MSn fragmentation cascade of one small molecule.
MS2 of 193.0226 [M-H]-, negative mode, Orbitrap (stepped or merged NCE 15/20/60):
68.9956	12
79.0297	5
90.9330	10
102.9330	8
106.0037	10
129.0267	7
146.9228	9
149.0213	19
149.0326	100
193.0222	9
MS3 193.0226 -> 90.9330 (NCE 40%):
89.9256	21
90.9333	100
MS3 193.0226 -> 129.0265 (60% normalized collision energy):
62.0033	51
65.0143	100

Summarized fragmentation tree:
C6H4F3N2O2- -(CHFO2)-> C5H3F2N2-
What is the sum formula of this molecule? C6H5F3N2O2
Structure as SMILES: Cn1ncc(C(=O)O)c1C(F)(F)F
